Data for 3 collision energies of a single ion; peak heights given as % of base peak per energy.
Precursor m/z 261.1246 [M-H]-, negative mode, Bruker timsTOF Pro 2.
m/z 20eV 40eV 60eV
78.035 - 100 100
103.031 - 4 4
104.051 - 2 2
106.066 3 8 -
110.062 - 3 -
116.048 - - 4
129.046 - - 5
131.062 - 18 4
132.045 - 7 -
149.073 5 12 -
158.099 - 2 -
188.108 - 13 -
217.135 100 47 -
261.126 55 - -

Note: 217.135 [C13H17N2O-] is the top peak at low CE, replaced by 78.035 [C5H4N-] once the energy is high.
{"fragments": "217.135 C13H17N2O-; 188.108 C12H14NO-; 149.073 C8H9N2O-; 131.062 C8H7N2-; 78.035 C5H4N-", "formula": "C14H18N2O3", "smiles": "CCc1cccnc1C(=O)N1CC(C)C(C(=O)O)C1"}
